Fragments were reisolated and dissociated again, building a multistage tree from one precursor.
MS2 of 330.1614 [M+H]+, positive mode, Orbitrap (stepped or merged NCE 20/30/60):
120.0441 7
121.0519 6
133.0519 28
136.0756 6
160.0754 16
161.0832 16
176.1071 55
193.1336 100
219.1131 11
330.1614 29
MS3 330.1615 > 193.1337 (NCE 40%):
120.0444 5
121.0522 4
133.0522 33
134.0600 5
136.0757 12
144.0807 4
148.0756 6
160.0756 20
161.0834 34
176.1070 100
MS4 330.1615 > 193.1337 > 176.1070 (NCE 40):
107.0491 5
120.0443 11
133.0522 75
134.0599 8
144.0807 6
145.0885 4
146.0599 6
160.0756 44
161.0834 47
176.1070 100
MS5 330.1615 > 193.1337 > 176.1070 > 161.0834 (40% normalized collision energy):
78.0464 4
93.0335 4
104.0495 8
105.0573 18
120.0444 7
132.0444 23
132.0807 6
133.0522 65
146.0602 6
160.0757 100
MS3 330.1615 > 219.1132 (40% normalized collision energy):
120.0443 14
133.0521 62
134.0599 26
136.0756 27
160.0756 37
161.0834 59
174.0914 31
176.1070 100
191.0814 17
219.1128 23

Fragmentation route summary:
C18H21FN3O2+ -(C7H4FNO)-> C11H17N2O+ -(H3N)-> C11H14NO+ -(CH3)-> C10H11NO+
C18H21FN3O2+ -(C6H6FN)-> C12H15N2O2+
1. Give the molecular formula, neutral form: C18H20FN3O2
2. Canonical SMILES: COc1ccccc1N1CCC(NC(=O)Nc2cccc(F)c2)C1
